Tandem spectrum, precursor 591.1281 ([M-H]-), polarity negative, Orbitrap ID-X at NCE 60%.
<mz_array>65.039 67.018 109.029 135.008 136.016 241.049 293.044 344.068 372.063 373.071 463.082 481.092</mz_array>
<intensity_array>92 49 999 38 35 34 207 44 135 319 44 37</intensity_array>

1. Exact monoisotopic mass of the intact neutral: 592.1369
2. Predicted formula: C34H24O10
3. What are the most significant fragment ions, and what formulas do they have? 373.071 C22H13O6-, 372.063 C22H12O6-, 293.044 C17H9O5-, 109.029 C6H5O2-, 65.039 C5H5-
4. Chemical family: Phenylpropanoids and polyketides > 2-arylbenzofuran flavonoids
5. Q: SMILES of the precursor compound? Oc1ccc(C23Oc4cc(-c5cc6ccc(O)cc6o5)cc(O)c4C4C(=O)C5(C)CC(c6ccc(O)cc6O5)C42O3)c(O)c1
6. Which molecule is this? Mulberrofuran q
7. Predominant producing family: Moraceae
